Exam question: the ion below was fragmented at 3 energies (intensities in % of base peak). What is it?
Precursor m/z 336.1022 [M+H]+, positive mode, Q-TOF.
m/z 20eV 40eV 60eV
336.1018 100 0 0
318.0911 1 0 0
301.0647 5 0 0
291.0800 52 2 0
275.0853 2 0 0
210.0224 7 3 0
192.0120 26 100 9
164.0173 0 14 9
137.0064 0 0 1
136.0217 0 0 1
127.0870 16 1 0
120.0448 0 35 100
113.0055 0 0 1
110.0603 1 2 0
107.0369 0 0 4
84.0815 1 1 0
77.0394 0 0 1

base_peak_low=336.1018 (C15H18N3O4S+); base_peak_high=120.0448 (C7H6NO+)
- Assign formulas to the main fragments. 291.0800 C14H15N2O3S+; 192.0120 C9H6NO2S+; 164.0173 C8H6NOS+; 127.0870 C6H11N2O+; 120.0448 C7H6NO+
- Elemental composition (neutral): C15H17N3O4S
- What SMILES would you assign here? o1c(C)ccc1-c1nc(C(=O)N2CCCC(O)(C(N)=O)C2)cs1
- Name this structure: 3-hydroxy-1-[2-(5-methylfuran-2-yl)-1,3-thiazole-4-carbonyl]piperidine-3-carboxamide
